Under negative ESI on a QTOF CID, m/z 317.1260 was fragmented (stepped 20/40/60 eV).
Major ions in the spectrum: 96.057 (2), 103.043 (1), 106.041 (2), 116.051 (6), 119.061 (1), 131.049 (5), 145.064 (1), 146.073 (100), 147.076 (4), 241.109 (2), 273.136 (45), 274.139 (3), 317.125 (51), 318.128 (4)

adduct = [M-H]-
neutral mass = 318.1328
precursor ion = C15H17N4O4-
fragments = 273.136 C14H17N4O2-, 146.073 C8H8N3-
neutral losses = CO2 (carbon dioxide) to 273.136
formula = C15H18N4O4
rdbe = 9
groups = carboxylic acid; amide; methoxy; pyrrolidine; pyrazole; pyrimidine
smiles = COC1(C(=O)O)CCN(C(=O)c2cnc3cc(C)nn3c2C)C1
